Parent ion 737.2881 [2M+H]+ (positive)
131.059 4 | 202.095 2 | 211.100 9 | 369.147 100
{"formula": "C20H21ClN4O", "fragments": "369.147 C20H22ClN4O+, 211.100 C11H16ClN2+, 131.059 C8H7N2+", "smiles": "O=C(Cc1c[nH]c2ncccc12)N1CCCN(c2ccccc2Cl)CC1", "instrument": "Bruker timsTOF Pro 2", "collision_energy": "20/40/60 eV combined", "ccs": "259.8"}
